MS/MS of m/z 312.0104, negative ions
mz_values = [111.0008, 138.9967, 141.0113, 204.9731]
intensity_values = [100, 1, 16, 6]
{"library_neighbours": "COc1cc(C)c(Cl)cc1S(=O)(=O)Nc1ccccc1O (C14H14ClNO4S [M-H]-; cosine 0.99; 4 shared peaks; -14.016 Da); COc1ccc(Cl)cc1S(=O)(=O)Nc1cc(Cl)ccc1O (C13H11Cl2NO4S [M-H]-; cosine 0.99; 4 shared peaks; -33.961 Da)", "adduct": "[M-H]-", "candidate_formulas": "C13H12ClNO4S (+0.4 ppm), C11H14ClF2NOS2 (+1.1 ppm), C12H10ClFN3O2P (-2.1 ppm), C7H4F5N7S (+2.5 ppm), C12H9F2N3OS2 (+6.9 ppm); 72 CHNOPSFCl formulas within 10 ppm", "formula": "C13H12ClNO4S", "fragments": "204.9731 C7H6ClO3S-; 141.0113 C7H6ClO-; 111.0008 C6H4Cl-", "smiles": "COc1ccc(Cl)cc1S(=O)(=O)Nc1ccccc1O", "instrument": "Bruker timsTOF Pro 2", "collision_energy": "40 eV", "ccs": "162.0"}
